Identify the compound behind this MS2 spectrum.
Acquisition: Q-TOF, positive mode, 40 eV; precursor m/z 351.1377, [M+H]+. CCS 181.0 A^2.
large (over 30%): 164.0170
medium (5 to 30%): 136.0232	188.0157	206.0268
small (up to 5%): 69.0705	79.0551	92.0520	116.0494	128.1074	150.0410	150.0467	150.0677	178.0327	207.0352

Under [M+H]+, neutral M equals 351.1377 - 1.0073 = 350.1304 Da.
Taking C17H22N2O4S from the 82 candidates at 10 ppm (+1.1 ppm error, RDBE 8).
MS2 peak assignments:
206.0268 C10H8NO2S+, loss of C7H15NO2
188.0157 C10H6NOS+, loss of C7H17NO3
164.0170 C8H6NOS+, loss of C9H17NO3
136.0232 C7H6NS+, loss of C10H17NO4
128.1074 C7H14NO+, loss of C10H9NO3S
The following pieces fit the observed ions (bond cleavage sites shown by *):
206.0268 *C(=O)CC1Sc2ccccc2NC1=O
164.0170 *C1Sc2ccccc2NC1=O
128.1074 *N(C)CC1(*)CCOCC1
Hit: N-[(4-hydroxyoxan-4-yl)methyl]-N-methyl-2-(3-oxo-3,4-dihydro-2H-1,4-benzothiazin-2-yl)acetamide, C17H22N2O4S, CN(CC1(O)CCOCC1)C(=O)CC1Sc2ccccc2NC1=O
